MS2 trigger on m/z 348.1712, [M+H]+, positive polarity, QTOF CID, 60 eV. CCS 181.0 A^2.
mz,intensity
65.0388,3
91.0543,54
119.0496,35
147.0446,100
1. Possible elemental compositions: C21H21N3O2 (+1.6 ppm), C11H28ClFN5O2P (-4.0 ppm), C14H26N3O5P (+8.4 ppm); 51 CHNOPSFCl formulas within 10 ppm
2. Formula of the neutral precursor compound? C21H21N3O2
3. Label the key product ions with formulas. 147.0446 C9H7O2+, 119.0496 C8H7O+, 91.0543 C7H7+, 65.0388 C5H5+
4. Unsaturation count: 13
5. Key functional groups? amide; aniline nitrogen; nitrile; benzene ring
6. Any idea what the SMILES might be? N#Cc1ccccc1N1CCCN(C(=O)c2ccc3c(c2)CCO3)CC1
